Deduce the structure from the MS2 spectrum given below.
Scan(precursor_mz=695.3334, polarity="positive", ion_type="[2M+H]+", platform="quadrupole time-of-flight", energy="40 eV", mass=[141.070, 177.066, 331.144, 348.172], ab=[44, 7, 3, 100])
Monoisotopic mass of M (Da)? 347.1634. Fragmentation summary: 348.172 C21H22N3O2+; 331.144 C21H19N2O2+; 177.066 C9H9N2O2+; 141.070 C11H9+. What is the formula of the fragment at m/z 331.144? C21H19N2O2+. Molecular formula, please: C21H21N3O2. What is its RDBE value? 13. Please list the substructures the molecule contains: amide, urea, benzene ring. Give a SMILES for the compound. CN(Cc1ccc2ccccc2c1)C(=O)c1ccc(CNC(N)=O)cc1.
